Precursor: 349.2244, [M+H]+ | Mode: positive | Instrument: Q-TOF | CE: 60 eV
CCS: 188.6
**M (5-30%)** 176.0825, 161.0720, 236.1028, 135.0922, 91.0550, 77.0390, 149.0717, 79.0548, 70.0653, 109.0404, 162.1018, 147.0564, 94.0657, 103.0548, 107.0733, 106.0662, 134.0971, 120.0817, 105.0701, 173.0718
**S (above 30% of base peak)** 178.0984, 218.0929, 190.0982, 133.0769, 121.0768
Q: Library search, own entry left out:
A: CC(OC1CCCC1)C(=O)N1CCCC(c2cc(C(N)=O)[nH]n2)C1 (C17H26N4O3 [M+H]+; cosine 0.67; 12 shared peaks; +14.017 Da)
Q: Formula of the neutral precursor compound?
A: C18H28N4O3
Q: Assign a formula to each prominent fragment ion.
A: 236.1028 C11H14N3O3+; 218.0929 C11H12N3O2+; 190.0982 C10H12N3O+; 178.0984 C9H12N3O+; 176.0825 C9H10N3O+; 161.0720 C9H9N2O+; 133.0769 C8H9N2+; 121.0768 C7H9N2+
Q: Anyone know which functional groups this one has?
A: amide, piperidine, pyrazole
Q: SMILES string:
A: CC1CCCC(OCC(=O)N2CCCC(c3cc(C(N)=O)[nH]n3)C2)C1
Q: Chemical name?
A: 3-(1-{2-[(3-methylcyclohexyl)oxy]acetyl}piperidin-3-yl)-1H-pyrazole-5-carboxamide
